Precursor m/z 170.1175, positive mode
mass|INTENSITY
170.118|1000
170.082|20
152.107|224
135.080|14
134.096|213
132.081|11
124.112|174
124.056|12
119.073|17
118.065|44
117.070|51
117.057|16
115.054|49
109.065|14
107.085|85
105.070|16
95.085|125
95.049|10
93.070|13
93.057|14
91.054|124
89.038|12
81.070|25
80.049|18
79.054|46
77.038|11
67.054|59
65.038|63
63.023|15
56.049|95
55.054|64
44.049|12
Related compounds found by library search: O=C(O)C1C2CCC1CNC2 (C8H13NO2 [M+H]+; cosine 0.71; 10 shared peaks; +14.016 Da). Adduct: [M+H]+. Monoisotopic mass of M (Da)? 169.1103. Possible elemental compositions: C9H15NO2 (-0.3 ppm). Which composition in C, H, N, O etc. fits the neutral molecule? C9H15NO2. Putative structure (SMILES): O=C(O)C1C2CCCC1CNC2. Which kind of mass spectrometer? Orbitrap ID-X, MSn scans merged into one pseudo-MS2. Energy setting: NCE 20/40/45/60 merged.
